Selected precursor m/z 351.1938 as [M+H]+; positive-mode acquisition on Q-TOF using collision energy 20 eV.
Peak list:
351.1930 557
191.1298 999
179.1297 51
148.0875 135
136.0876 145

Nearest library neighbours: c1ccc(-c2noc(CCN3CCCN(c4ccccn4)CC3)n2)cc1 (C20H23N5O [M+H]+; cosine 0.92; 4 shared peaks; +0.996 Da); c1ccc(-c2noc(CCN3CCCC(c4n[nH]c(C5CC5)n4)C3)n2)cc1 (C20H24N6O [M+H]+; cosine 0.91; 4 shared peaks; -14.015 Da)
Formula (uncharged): C19H22N6O
Identify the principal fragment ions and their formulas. 191.1298 C10H15N4+, 179.1297 C9H15N4+, 148.0875 C8H10N3+, 136.0876 C7H10N3+
Functional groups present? tertiary amine; benzene ring
Name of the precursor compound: 1-[2-(3-phenyl-1,2,4-oxadiazol-5-yl)ethyl]-4-(pyridazin-3-yl)-1,4-diazepane
Which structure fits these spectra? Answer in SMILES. o1nc(-c2ccccc2)nc1CCN1CCCN(c2cccnn2)CC1
